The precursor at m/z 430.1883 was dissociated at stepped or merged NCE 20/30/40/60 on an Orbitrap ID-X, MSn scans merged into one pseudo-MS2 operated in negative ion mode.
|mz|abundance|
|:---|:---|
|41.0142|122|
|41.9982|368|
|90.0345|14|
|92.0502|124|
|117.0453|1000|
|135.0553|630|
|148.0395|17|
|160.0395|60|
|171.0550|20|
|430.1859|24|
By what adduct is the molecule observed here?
[M-H]-
Parent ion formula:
C24H24N5O3-
For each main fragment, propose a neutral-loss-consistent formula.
117.0453 C7H5N2-, 92.0502 C6H6N-, 41.9982 CNO-
Label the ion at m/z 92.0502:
C6H6N-
Telltale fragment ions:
41.9982 = cyanate
Write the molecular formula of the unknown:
C24H25N5O3
SMILES:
N#Cc1ccc(CN2CCC(NC(=O)CC3NC(=O)c4ccccc4NC3=O)CC2)cc1
